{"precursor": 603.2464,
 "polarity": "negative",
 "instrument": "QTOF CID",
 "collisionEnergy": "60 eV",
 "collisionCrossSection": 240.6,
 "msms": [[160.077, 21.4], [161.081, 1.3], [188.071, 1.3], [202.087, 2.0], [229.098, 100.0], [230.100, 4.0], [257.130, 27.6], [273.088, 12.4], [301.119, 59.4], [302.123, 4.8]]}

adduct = [2M-H]-
formula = C16H18N2O4
smiles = O=C(NC1(C(=O)O)CCC1)c1ccc(N2CCCC2=O)cc1
